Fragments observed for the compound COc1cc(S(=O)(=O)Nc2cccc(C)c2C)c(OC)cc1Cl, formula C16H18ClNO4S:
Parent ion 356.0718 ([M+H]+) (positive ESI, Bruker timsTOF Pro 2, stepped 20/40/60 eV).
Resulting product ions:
BEGIN PEAKS
(77.039 10.3) [C6H5+]
(91.055 9.4) [C7H7+]
(93.058 5.9)
(93.070 4.9) [C7H9+]
(94.066 2.4)
(103.055 8.8) [C8H7+]
(106.066 40.0) [C7H8N+]
(108.082 11.3) [C7H10N+]
(118.066 2.0) [C8H8N+]
(119.074 2.7) [C8H9N+]
(120.082 100.0) [C8H10N+]
(121.089 97.5) [C8H11N+]
(136.076 37.2)
(184.043 56.8) [C8H10NO2S+]
END PEAKS
CCS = 181.3
